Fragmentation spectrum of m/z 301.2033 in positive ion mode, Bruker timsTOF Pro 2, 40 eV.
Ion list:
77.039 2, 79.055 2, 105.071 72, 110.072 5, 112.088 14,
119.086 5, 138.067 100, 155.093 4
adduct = [M+H]+
formula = C17H24N4O
groups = urea, benzene ring, pyrazole
smiles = n1(C)nc(NC(=O)NCC(C)(C)c2ccccc2C)cc1C
